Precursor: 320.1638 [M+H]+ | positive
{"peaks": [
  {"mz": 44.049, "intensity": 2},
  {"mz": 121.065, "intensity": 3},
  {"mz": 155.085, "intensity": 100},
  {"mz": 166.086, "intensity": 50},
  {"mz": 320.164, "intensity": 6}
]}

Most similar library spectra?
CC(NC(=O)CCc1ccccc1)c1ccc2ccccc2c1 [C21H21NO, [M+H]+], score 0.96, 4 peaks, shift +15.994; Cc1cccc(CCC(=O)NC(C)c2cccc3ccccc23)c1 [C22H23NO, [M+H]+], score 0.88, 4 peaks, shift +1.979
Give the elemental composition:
C21H21NO2
Which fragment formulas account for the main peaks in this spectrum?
166.086 C9H12NO2+, 155.085 C12H11+, 121.065 C8H9O+
Structure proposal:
c12ccccc1cc(C(C)NC(=O)Cc1ccc(OC)cc1)cc2
What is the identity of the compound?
2-(4-methoxyphenyl)-N-[1-(2-naphthyl)ethyl]acetamide
MS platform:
Orbitrap ID-X
CE:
NCE 15
